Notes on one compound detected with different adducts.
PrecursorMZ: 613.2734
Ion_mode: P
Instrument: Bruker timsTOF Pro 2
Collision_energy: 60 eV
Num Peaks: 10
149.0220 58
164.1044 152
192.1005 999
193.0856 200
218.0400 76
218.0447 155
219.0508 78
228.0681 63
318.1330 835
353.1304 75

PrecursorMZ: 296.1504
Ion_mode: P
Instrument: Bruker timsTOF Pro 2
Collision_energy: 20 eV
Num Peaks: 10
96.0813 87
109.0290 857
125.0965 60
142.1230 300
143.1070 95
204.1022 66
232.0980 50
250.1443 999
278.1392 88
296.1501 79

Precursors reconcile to 295.1421 from 613.2734 as [2M+Na]+; 295.1431 from 296.1504 as [M+H]+.
Formula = C15H21NO5
Fragments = from the [2M+Na]+ precursor, 218.0447 C11H8NO4+, 193.0856 C11H13O3+, 192.1005 C9H15NNaO2+, 164.1044 C8H15NNaO+, 149.0220 C6H6NaO3+
Smiles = CCOC1CC(NC(=O)c2coc(C)c2)(C(=O)O)C1(C)C
Name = 3-ethoxy-2,2-dimethyl-1-(5-methylfuran-3-amido)cyclobutane-1-carboxylic acid
